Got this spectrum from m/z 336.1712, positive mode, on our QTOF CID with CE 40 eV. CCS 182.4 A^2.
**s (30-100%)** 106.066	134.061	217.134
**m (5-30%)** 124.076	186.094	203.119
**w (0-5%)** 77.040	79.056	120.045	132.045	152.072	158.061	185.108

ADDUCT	[M+H]+
NEUTRAL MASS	335.1634
FORMULA	C20H21N3O2
FRAGMENTS	217.134 C13H17N2O+; 134.061 C8H8NO+; 106.066 C7H8N+
SMILES	c1cccc2oc(C3CCCCN3C(=O)c3cc(CC)ccn3)nc12
